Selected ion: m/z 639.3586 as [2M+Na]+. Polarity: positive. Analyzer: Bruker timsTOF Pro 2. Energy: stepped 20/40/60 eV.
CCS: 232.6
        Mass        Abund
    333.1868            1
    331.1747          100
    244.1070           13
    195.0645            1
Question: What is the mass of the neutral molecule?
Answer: 308.1848
Question: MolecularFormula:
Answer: C15H24N4O3
Question: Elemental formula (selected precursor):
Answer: C30H48N8NaO6+
Question: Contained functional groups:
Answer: amide; alcohol; methoxy; tertiary amine; piperidine; pyrimidine
Question: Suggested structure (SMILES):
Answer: OC1(CC(=O)N(C)C)CCCN(Cc2ccnc(OC)n2)C1
Question: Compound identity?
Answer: 2-{3-hydroxy-1-[(2-methoxypyrimidin-4-yl)methyl]piperidin-3-yl}-N,N-dimethylacetamide
